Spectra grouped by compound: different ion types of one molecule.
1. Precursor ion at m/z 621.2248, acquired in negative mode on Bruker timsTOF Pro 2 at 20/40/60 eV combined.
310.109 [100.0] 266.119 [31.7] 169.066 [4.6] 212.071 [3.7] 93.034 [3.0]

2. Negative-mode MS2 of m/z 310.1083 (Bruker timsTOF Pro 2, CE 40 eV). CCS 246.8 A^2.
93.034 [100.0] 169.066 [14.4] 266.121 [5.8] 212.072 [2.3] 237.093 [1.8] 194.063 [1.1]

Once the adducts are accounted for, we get 311.1160 from 621.2248 as [2M-H]-; 311.1156 from 310.1083 as [M-H]-.
1. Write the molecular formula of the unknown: C18H17NO4
2. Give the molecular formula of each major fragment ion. from the [M-H]- precursor, 266.121 C17H16NO2-, 169.066 C12H9O-, 93.034 C6H5O-
3. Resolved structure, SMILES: O=C(O)C1CCN(C(=O)c2cccc(Oc3ccccc3)c2)C1
